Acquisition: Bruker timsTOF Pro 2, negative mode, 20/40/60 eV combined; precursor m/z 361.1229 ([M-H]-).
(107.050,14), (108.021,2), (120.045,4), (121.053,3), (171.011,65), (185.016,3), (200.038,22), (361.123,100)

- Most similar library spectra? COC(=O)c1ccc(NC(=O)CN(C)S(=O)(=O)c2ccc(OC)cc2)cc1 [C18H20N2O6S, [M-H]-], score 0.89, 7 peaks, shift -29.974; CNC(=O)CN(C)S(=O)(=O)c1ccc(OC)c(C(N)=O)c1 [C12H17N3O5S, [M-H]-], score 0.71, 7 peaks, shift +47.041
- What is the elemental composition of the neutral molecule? C18H22N2O4S
- Substructure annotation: amide, methoxy, sulfonamide, benzene ring
- SMILES: COc1ccc(S(=O)(=O)N(C)CC(=O)Nc2c(C)cccc2C)cc1
